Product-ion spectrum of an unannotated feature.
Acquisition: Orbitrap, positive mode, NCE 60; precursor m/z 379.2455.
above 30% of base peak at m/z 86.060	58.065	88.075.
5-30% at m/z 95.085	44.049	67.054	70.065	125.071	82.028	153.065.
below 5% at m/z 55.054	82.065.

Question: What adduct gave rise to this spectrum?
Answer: [M+H]+
Question: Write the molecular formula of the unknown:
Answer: C18H30N6O3
Question: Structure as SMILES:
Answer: C1CCCCC1(CNC(=O)c1cn(CC(=O)N(C)C)nn1)N1CCOCC1
